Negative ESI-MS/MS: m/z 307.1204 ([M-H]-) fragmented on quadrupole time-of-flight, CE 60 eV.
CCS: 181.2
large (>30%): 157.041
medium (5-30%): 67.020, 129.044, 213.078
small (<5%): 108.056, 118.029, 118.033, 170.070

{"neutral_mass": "308.1273", "candidate_formulas": "C17H16N4O2 (+1.1 ppm), C17H24OS2 (+2.7 ppm), C16H21ClN2O2 (-4.8 ppm), C12H22FN2O4P (-7.9 ppm), C11H21ClN4O4 (+8.3 ppm); 37 CHNOPSFCl formulas within 10 ppm", "formula": "C17H16N4O2", "precursor_ion": "C17H15N4O2-", "fragments": "213.078 C11H9N4O-; 67.020 C4H3O-", "groups": "amide, benzene ring, furan", "smiles": "O=C(Nc1ccc(Cc2nnc3n2CCC3)cc1)c1ccco1"}
